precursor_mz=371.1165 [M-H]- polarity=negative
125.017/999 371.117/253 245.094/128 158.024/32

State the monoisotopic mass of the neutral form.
372.1241
Formulas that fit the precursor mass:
C20H21ClN2O3 (-0.8 ppm), C19H13FN8 (-2.5 ppm), C18H17F5N2O (-6.3 ppm); 112 CHNOPSFCl formulas within 10 ppm
Identify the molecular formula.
C20H21ClN2O3
What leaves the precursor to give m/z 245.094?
C7H7Cl
Notes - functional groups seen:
amide; benzene ring; morpholine; aryl chloride
Annotated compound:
2-(2-chlorophenyl)-N-{4-[2-(morpholin-4-yl)-2-oxoethyl]phenyl}acetamide
Can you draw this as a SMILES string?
O=C(Cc1ccccc1Cl)Nc1ccc(CC(=O)N2CCOCC2)cc1
MS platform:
Bruker timsTOF Pro 2
Which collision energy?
stepped 20/40/60 eV
Collision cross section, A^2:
196.5
